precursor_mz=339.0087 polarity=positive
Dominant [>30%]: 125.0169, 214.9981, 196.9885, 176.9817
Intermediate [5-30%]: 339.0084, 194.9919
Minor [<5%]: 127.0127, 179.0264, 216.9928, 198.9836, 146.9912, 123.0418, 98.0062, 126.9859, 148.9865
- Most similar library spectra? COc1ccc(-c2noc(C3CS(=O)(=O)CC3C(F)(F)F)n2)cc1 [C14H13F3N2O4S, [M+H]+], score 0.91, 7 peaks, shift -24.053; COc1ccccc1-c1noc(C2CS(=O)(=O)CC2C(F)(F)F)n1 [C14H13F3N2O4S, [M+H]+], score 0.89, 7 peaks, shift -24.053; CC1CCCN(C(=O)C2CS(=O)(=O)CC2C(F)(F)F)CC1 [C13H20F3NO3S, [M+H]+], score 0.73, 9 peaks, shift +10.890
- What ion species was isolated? [M+H]+
- Possible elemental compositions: C11H9F3N2O3S2 (+2.2 ppm), C8H11ClN6O3S2 (-2.5 ppm), C15H4FN4O3P (+2.7 ppm), C8H14Cl2F2N4S2 (+2.7 ppm); 125 CHNOPSFCl formulas within 10 ppm
- Formula: C11H9F3N2O3S2
- SMILES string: c1cscc1-c1noc(C2CS(=O)(=O)CC2C(F)(F)F)n1
- Instrument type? Bruker timsTOF Pro 2
- CE: 20 eV
- CCS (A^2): 164.0
